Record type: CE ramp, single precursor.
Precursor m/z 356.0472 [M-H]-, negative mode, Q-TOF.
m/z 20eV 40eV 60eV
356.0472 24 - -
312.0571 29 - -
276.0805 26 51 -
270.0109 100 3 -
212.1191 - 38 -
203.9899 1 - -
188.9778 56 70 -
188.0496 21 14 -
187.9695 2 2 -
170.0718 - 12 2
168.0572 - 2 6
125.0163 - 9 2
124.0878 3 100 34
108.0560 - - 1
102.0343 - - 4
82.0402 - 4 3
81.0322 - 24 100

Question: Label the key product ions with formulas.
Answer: 312.0571 C13H15ClN3O2S-, 276.0805 C13H14N3O2S-, 270.0109 C10H9ClN3O2S-, 188.9778 C7H6ClO2S-, 188.0496 C6H10N3O2S-, 124.0878 C6H10N3-
Question: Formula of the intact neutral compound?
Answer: C14H16ClN3O4S
Question: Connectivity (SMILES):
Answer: Cc1c(Cl)cc(S(=O)(=O)Nc2ccn(C(C)C)n2)cc1C(=O)O
